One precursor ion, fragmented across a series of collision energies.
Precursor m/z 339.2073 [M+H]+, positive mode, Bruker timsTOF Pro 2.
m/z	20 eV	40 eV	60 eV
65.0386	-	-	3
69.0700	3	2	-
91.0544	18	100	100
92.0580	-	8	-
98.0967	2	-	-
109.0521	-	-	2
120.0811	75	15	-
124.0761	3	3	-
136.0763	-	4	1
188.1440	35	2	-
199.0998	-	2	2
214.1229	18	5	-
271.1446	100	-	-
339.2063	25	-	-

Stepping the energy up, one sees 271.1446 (C16H19N2O2+) lose its lead to 91.0544 (C7H7+).
Question: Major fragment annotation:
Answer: 271.1446 C16H19N2O2+; 214.1229 C14H16NO+; 188.1440 C13H18N+; 120.0811 C8H10N+; 91.0544 C7H7+
Question: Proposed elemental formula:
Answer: C21H26N2O2
Question: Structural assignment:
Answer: COc1ccccc1NC(=O)CN(Cc1ccccc1)C(C)C1CC1
